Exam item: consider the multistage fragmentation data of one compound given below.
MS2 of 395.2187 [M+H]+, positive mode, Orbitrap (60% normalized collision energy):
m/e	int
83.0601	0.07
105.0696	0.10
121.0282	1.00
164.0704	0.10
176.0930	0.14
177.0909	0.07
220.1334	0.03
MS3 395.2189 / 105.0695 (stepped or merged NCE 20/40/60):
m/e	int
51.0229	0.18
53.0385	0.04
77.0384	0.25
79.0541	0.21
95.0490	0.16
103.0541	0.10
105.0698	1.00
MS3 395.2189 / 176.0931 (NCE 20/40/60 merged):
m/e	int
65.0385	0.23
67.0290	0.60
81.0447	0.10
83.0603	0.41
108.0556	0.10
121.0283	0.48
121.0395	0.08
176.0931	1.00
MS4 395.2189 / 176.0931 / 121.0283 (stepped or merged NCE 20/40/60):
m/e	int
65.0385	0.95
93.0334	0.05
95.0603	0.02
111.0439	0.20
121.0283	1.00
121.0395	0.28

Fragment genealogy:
C21H27N6O2+, minus C13H18N6O2 gives C8H9+
C21H27N6O2+, minus C13H17NO2 gives C8H10N5+
1. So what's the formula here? C21H26N6O2
2. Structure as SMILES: CCCCOc1ccc(C(=O)NCCNc2cc(-n3ccnc3C)ncn2)cc1
